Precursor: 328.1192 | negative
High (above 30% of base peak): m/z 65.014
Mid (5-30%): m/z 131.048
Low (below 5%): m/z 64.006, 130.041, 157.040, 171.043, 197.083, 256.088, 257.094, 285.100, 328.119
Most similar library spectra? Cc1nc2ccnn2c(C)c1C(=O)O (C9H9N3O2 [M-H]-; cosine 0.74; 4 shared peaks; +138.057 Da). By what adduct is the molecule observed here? [M-H]-. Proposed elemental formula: C19H15N5O. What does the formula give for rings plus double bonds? 15. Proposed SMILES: Cc1cccc(-c2cc3nc(-c4ccc(C)o4)c(C#N)c(N)n3n2)c1. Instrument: Orbitrap ID-X. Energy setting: NCE 60.
